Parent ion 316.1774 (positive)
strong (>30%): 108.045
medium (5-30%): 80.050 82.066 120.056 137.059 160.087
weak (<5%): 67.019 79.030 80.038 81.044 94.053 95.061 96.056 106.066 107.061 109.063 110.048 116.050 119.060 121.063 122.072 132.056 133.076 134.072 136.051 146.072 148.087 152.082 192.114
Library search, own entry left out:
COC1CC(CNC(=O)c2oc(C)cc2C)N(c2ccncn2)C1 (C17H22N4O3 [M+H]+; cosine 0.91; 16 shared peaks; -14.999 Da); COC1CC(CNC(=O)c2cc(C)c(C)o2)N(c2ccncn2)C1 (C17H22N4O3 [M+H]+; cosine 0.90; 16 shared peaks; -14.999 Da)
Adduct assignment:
[M+H]+
Possible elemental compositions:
C16H21N5O2 (+1.9 ppm), C15H25NO6 (+6.1 ppm), C11H19F2N9 (-9.6 ppm); 24 CHNOPSFCl formulas within 10 ppm
What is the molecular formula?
C16H21N5O2
Which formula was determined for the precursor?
C16H22N5O2+
Q: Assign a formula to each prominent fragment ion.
192.114 C10H14N3O+, 160.087 C9H10N3+, 134.072 C7H8N3+, 120.056 C6H6N3+, 108.045 C6H6NO+, 96.056 C4H6N3+, 82.066 C5H8N+, 80.050 C5H6N+
Name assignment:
N-{[(2R,4R)-4-methoxy-1-(pyrimidin-4-yl)pyrrolidin-2-yl]methyl}-2-methyl-1H-pyrrole-3-carboxamide
Structure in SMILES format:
COC1CC(CNC(=O)c2cc[nH]c2C)N(c2ccncn2)C1
Which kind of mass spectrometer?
Bruker timsTOF Pro 2
Which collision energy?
60 eV
CCS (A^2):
179.4
